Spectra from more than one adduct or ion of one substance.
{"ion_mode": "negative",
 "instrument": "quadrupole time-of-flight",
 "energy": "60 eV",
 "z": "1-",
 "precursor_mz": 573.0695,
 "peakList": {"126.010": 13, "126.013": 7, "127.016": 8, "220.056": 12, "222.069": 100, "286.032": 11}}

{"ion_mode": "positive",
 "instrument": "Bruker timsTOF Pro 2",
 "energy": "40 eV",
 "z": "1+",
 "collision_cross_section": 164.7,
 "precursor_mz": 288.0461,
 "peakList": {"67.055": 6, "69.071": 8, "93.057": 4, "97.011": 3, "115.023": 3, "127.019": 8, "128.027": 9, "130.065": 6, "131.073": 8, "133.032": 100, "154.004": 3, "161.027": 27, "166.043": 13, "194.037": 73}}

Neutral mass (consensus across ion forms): 287.0384 from 573.0695 as [2M-H]-, 287.0388 from 288.0461 as [M+H]+
{"formula": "C12H14ClNO3S", "fragments": "from the [M+H]+ precursor, 194.037 C10H9ClNO+; 166.043 C9H9ClN+; 161.027 C6H9O3S+; 133.032 C5H9O2S+; 128.027 C6H7ClN+", "smiles": "O=C(CC1CCS(=O)(=O)C1)Nc1cccc(Cl)c1", "name": "N-(3-chlorophenyl)-2-(1,1-dioxo-1lambda6-thiolan-3-yl)acetamide"}
